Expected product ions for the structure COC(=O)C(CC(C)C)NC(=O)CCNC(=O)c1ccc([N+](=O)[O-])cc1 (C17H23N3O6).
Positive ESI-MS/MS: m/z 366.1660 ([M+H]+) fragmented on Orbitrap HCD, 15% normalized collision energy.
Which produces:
peak_mz:
366.166,334.140,306.145,221.056,146.118,86.096
INTENSITY:
13,17,14,28,84,100
assignment:
C17H24N3O6+,C16H20N3O5+,C15H20N3O4+,C10H9N2O4+,C7H16NO2+,C5H12N+
